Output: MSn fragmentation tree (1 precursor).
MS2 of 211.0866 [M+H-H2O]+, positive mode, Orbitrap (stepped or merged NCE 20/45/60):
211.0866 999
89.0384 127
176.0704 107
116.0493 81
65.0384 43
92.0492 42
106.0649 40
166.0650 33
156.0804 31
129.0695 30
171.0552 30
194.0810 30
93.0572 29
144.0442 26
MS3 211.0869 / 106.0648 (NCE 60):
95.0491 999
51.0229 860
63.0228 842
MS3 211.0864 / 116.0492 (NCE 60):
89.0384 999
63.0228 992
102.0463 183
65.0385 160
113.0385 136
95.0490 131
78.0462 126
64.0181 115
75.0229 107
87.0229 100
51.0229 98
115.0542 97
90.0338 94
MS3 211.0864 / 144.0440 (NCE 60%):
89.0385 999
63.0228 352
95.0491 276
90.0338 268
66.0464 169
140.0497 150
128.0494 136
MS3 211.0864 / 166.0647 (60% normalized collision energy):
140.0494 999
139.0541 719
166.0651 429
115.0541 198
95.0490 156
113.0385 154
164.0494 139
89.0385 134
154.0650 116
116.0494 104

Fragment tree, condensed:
C13H11N2O+, minus CH3NO gives C12H8N+
What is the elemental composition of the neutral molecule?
C13H12N2O2
Substance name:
2-(3-cyclopropyl-1H-pyrazol-1-yl)benzoic acid
Structure, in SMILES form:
O=C(O)c1ccccc1-n1ccc(C2CC2)n1
